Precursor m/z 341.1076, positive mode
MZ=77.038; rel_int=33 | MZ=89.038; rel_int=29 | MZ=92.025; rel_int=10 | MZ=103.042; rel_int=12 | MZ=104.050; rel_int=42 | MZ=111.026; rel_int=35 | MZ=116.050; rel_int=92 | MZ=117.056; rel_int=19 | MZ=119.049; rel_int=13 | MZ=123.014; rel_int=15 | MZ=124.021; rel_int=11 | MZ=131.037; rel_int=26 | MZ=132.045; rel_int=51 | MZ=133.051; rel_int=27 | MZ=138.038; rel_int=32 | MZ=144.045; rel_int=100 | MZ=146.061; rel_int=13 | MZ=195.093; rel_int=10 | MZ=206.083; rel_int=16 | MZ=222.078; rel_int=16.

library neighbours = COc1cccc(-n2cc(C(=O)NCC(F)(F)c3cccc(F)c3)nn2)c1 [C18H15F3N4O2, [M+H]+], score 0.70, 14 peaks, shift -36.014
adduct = [M+H]+
formula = C17H16N4O2S
fragments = 138.038 C7H8NS+, 111.026 C6H7S+, 104.050 C7H6N+, 89.038 C7H5+, 77.038 C6H5+
diagnostic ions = 77.038 = phenyl
smiles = COc1cccc(-n2cc(C(=O)Nc3ccc(SC)cc3)nn2)c1
instrument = Bruker timsTOF Pro 2
collision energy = 60 eV
ccs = 178.8
